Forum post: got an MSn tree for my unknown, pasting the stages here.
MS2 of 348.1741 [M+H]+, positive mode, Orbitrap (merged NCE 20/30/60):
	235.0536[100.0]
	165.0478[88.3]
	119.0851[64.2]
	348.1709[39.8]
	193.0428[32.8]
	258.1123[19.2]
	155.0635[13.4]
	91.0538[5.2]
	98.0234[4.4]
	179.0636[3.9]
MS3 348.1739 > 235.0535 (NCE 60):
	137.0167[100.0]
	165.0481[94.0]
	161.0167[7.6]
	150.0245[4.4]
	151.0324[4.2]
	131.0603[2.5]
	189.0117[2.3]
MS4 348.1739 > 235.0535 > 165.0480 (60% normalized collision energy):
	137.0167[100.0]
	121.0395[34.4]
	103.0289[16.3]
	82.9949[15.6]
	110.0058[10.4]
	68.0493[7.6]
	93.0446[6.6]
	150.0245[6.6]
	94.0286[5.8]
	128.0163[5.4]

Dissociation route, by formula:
C18H26N3O2S+ -(C7H15N)-> C11H11N2O2S+ -(C3H2O2)-> C8H9N2S+
Q: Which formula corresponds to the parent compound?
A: C18H25N3O2S
Q: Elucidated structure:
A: CCN1C(=O)C(CC(=O)NC2CCCCCC2)Sc2ncccc21
Q: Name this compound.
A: N-CYCLOHEPTYL-2-{1-ETHYL-2-OXO-1H,2H,3H-PYRIDO[2,3-B][1,4]THIAZIN-3-YL}ACETAMIDE
